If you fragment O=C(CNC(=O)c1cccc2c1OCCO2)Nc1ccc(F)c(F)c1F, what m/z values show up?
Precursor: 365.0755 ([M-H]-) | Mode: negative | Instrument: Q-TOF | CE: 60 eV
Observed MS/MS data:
86.003	20 C6N-
91.018	3 C6H3O-
106.009	36 C6HFN-
113.998	7
118.030	5 C7H4NO-
126.016	10 C6H2F2N-
134.004	12 C7HFNO-
146.022	78 C6H3F3N-
154.011	100 C7H2F2NO-
181.021	3
CCS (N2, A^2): 179.2
